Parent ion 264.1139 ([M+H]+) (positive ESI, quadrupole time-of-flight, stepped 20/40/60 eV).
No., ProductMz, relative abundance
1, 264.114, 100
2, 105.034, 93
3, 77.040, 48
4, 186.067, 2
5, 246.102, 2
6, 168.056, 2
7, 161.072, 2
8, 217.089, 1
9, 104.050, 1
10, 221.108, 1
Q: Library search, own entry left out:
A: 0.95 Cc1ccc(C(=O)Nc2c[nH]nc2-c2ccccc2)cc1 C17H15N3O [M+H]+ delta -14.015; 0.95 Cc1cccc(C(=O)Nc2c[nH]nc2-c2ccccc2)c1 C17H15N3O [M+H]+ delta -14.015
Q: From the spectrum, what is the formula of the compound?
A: C16H13N3O
Q: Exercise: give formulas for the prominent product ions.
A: 105.034 C7H5O+, 77.040 C6H5+
Q: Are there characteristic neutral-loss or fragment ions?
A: 105.034 = benzoyl; 77.040 = phenyl
Q: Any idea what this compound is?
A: N-(3-phenyl-1H-pyrazol-4-yl)benzamide
Q: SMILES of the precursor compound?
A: O=C(Nc1c[nH]nc1-c1ccccc1)c1ccccc1
